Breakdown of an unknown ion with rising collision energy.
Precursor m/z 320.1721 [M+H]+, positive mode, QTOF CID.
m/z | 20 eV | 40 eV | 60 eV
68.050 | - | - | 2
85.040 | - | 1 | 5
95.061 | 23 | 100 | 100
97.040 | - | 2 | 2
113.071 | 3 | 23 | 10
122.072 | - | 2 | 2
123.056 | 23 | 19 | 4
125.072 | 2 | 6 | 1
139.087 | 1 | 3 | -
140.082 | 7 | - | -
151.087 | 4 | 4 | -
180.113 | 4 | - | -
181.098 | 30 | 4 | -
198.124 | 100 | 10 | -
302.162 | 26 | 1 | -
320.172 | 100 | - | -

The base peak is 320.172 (C15H22N5O3+) when the collision energy is low and 95.061 (C5H7N2+) when it is high.
Question: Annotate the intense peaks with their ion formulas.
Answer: 302.162 C15H20N5O2+; 198.124 C9H16N3O2+; 181.098 C9H13N2O2+; 123.056 C6H7N2O+; 113.071 C5H9N2O+; 95.061 C5H7N2+
Question: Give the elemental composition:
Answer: C15H21N5O3
Question: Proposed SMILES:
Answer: c1c(OC2COCC2NC(=O)Cc2ccn(C)n2)cnn1CC
